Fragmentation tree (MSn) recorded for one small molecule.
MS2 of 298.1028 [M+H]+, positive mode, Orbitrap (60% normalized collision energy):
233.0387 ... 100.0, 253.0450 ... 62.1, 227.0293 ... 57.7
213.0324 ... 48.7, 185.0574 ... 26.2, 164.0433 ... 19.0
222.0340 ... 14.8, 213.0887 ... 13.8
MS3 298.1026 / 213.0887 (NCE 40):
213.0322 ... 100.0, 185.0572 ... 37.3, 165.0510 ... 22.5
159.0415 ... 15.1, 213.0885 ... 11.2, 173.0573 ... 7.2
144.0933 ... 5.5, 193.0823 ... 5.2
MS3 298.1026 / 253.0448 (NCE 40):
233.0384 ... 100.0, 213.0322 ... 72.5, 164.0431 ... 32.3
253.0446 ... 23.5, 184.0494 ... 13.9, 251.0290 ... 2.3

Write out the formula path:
C13H14F6N+, minus CH2F3N gives C12H12F3+
C13H14F6N+, minus C2H7N gives C11H7F6+
{"formula": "C13H13F6N", "smiles": "FC(F)(F)c1cc(C2CCCCN2)cc(C(F)(F)F)c1"}
